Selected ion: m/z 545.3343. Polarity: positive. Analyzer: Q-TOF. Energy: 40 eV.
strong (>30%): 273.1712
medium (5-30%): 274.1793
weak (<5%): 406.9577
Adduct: [2M+H]+
Formula: C15H20N4O
